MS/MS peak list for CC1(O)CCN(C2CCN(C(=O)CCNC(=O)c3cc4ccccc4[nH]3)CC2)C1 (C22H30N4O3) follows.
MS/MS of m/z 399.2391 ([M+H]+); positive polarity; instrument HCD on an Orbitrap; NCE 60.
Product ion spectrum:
55.0541: 3
56.0493: 6
84.0805: 37
102.0911: 5
124.1118: 73
130.0649: 42
138.0911: 5
144.0441: 100
